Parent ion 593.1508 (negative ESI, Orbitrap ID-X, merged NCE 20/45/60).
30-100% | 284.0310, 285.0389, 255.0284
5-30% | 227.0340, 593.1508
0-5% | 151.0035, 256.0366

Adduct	[M-H]-
Formula	C27H30O15
Fragments	285.0389 C15H9O6-; 284.0310 C15H8O6-; 256.0366 C14H8O5-; 255.0284 C14H7O5-; 151.0035 C7H3O4-
Rdbe	13
